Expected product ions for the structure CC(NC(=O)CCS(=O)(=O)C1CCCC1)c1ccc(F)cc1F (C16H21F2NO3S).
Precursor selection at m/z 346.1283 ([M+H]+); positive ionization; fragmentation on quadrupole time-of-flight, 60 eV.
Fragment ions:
74.0152 [0.037] [C6H2+] 74.9901 [0.060] [C2H3OS+] 75.0231 [0.132] [C6H3+] 95.0297 [0.055] [C6H4F+] 101.0388 [1.000] [C8H5+] 102.9852 [0.119] [C3H3O2S+] 115.0351 [0.045] [C6H5F2+] 121.0452 [0.642] [C8H6F+] 129.0449 [0.078] 141.0513 [0.455] [C8H7F2+]
